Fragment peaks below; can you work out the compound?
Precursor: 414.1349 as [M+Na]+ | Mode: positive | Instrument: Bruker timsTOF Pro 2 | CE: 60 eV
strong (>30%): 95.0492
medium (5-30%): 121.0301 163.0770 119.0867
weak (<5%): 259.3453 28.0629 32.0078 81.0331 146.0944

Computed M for [M+Na]+: 414.1349 - 22.9892 = 391.1457
formula_candidates=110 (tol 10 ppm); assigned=C20H25NO5S; error=+0.9 ppm; rdbe=9
What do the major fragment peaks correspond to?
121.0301 C4H9O2S+, loss of C16H16NNaO3
119.0867 C9H11+, loss of C11H14NNaO5S
95.0492 C6H7O+, loss of C14H18NNaO4S
Fragment-to-structure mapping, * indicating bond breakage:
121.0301 *C1CCS(=O)(=O)C1
95.0492 *Cc1ccc(C)o1
The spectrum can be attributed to N-(1,1-dioxo-1lambda6-thiolan-3-yl)-N-[(5-methylfuran-2-yl)methyl]-4-propoxybenzamide, C20H25NO5S, CCCOc1ccc(C(=O)N(Cc2ccc(C)o2)C2CCS(=O)(=O)C2)cc1.
